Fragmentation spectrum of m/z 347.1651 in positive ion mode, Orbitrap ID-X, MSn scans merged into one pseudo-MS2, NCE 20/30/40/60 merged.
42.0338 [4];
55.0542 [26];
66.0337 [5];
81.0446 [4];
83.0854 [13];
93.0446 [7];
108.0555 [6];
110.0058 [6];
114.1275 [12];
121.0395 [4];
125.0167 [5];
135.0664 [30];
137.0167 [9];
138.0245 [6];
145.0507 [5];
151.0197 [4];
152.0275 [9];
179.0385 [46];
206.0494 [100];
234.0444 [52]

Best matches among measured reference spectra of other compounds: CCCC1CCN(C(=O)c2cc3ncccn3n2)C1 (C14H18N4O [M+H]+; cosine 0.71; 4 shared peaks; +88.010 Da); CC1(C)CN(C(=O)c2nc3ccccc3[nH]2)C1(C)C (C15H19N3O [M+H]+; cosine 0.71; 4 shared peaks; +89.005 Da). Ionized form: [M+H]+. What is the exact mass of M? 346.1576. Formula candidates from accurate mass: C16H22N6OS (+0.7 ppm), C21H24F2S (+3.3 ppm), C14H29Cl2FN2O2 (-3.4 ppm); 30 CHNOPSFCl formulas within 5 ppm. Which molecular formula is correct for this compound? C16H22N6OS. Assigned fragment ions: 234.0444 C9H8N5OS+, 206.0494 C8H8N5S+, 179.0385 C7H7N4S+, 83.0854 C6H11+, 55.0542 C4H7+. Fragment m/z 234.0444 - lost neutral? C7H15N. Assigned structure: CN(C1CCCCC1)C(c1cnn(C)c1)c1sc2ncnn2c1O.
